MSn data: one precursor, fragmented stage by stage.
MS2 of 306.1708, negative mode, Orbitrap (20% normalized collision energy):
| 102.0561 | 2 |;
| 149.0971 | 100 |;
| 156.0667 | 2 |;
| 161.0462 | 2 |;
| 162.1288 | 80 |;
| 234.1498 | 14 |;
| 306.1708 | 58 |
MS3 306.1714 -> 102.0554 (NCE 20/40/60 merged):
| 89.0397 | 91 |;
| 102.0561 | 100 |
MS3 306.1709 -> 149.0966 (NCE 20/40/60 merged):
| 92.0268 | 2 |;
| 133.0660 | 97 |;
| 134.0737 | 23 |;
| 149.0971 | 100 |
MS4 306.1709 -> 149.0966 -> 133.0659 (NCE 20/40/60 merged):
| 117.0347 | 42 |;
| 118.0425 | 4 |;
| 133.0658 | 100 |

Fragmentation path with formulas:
C17H24NO4- -(C13H16O2)-> C4H8NO2-
C17H24NO4- -(C7H11NO3)-> C10H13O- -(CH4)-> C9H9O-
{"adduct": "[M-H]-", "formula": "C17H25NO4", "smiles": "CC(Oc1cccc(C(C)(C)C)c1)C(=O)N(C)CCC(=O)O"}
